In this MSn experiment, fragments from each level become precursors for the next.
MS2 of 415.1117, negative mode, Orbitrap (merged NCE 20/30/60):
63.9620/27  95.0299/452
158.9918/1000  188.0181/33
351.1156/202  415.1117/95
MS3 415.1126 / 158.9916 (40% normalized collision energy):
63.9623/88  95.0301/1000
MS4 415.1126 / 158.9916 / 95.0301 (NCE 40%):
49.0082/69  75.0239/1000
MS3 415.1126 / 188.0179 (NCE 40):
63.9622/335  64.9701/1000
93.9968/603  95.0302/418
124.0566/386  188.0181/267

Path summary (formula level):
C21H20FN2O4S-, minus C15H16N2O2 gives C6H4FO2S-, minus O2S gives C6H4F-
{"adduct": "[M-H]-", "formula": "C21H21FN2O4S", "smiles": "CN(C1CCc2c(CC(=O)O)c3ccccc3n2C1)S(=O)(=O)c1ccc(F)cc1"}
